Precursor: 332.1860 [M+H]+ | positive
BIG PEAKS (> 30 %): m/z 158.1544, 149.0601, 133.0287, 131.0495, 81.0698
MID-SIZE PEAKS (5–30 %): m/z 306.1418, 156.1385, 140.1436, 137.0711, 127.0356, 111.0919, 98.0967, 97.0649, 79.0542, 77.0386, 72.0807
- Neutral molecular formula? C19H25NO4
- What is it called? N-[(oxan-2-yl)methyl]-2-(3-oxo-1,3-dihydro-2-benzofuran-1-yl)-N-propylacetamide
- Annotated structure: CCCN(CC1CCCCO1)C(=O)CC1OC(=O)c2ccccc21
- Instrument: Bruker timsTOF Pro 2
- Energy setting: 40 eV
- CCS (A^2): 174.5
